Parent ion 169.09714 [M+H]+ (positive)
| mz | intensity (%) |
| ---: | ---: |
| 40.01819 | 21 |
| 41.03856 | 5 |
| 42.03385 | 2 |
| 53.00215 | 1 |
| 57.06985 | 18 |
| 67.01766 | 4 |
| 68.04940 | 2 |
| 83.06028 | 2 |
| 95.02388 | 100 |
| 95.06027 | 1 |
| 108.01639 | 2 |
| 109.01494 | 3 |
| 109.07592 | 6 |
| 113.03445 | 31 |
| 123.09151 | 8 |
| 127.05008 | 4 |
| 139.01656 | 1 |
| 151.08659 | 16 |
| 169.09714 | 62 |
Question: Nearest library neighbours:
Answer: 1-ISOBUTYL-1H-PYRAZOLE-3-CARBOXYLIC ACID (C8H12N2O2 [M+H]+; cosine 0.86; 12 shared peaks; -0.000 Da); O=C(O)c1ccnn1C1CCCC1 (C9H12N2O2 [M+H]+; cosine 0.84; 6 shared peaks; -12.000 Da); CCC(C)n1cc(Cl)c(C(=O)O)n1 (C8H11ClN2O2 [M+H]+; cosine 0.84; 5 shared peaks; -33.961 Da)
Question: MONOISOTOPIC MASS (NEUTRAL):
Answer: 168.0899
Question: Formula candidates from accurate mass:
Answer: C8H12N2O2 (-0.1 ppm)
Question: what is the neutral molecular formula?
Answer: C8H12N2O2
Question: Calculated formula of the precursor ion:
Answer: C8H13N2O2+
Question: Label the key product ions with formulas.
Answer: 151.08659 C8H11N2O+, 123.09151 C7H11N2+, 113.03445 C4H5N2O2+, 95.02388 C4H3N2O+, 57.06985 C4H9+
Question: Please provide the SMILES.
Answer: CCC(C)n1ccc(C(=O)O)n1
Question: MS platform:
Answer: Orbitrap ID-X, MSn scans merged into one pseudo-MS2
Question: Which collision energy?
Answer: stepped or merged NCE 20/30/40/60
